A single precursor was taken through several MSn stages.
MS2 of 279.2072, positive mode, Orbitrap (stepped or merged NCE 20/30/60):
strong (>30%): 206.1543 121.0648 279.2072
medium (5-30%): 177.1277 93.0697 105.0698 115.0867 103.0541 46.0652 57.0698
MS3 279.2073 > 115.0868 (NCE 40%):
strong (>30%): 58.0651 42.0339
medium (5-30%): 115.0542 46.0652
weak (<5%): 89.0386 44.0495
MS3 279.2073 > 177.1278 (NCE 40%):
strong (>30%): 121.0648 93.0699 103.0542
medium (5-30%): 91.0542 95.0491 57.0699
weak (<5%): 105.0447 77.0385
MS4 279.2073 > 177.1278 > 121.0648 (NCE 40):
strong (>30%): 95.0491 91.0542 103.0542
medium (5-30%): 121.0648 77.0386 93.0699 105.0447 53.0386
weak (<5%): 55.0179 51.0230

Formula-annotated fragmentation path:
C16H27N2O2+ -(C11H16O)-> C5H11N2O+
C16H27N2O2+ -(C4H10N2O)-> C12H17O+ -(C4H8)-> C8H9O+
The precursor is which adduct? [M+H]+. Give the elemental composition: C16H26N2O2. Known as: Evenamide. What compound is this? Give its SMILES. C(CCC)Oc1cccc(CCNCC(=O)N(C)C)c1.
